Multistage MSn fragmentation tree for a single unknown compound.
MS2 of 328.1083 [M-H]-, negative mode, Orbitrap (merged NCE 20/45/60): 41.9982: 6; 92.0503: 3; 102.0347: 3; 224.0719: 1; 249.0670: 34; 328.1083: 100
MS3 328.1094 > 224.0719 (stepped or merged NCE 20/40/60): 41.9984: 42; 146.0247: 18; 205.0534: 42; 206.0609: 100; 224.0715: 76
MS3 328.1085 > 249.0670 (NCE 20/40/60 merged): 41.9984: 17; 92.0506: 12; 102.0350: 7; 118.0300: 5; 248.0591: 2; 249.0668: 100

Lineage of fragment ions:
C20H14N3O2- -(C5H5N)-> C15H9N2O2-
Neutral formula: C20H15N3O2. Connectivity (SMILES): O=C(Nc1ccc(N2Cc3ccccc3C2=O)cc1)c1cccnc1.
